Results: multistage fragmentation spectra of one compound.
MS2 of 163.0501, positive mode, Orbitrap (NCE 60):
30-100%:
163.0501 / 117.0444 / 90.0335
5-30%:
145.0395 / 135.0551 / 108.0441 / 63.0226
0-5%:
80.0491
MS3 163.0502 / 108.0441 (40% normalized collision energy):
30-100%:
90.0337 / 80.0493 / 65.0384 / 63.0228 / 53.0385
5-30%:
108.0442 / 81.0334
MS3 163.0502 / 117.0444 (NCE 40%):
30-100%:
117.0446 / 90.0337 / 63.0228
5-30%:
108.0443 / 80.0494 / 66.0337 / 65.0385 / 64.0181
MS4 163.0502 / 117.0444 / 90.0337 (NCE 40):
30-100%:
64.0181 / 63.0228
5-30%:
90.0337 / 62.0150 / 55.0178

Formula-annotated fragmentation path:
C8H7N2O2+, minus C2HNO gives C6H6NO+
C8H7N2O2+, minus CH2O2 gives C7H5N2+, minus CHN gives C6H4N+
Q: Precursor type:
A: [M+H]+
Q: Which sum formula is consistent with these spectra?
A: C8H6N2O2
Q: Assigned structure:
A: O=C(O)c1c[nH]c2cccnc12
